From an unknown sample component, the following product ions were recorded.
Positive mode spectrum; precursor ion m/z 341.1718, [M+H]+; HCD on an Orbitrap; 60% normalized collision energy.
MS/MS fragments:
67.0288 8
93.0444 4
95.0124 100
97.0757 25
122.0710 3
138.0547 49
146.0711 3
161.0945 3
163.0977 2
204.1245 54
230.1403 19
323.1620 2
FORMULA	C17H20N6O2
SMILES	Cc1cc(C)n(-c2cc(NCCNC(=O)c3ccco3)nc(C)n2)n1
